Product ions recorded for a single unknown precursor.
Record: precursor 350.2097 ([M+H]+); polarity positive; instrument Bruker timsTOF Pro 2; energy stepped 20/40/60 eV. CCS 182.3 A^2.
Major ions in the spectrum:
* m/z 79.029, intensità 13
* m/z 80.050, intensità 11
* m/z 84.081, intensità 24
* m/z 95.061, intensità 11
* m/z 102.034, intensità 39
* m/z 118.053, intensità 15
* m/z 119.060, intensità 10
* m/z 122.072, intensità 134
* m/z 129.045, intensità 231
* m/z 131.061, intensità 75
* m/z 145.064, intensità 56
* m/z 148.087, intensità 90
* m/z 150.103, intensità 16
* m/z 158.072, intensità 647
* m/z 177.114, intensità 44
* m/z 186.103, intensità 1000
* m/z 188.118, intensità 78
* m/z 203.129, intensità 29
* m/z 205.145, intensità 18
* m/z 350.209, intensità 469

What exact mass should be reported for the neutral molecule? 349.2015
Composition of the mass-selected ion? C19H24N7+
Give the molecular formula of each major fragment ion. 186.103 C11H12N3+; 158.072 C9H8N3+; 129.045 C8H5N2+
m/z 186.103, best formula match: C11H12N3+
If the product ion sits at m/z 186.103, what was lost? C8H12N4
Give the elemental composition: C19H23N7
DBE: 12
Functional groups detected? tertiary amine, benzene ring, piperazine, pyrimidine
In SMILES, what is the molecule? c1ccnc(N2CCN(CCCNc3cnc4ccccc4n3)CC2)n1
